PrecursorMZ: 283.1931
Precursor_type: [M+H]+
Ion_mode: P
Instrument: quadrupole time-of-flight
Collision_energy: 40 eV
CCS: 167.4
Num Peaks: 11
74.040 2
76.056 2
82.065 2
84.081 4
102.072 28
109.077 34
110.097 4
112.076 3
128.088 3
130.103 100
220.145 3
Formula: C14H23FN4O
Smiles: Cc1n[nH]c(C)c1CC(=O)NC1CCCN(CCF)C1
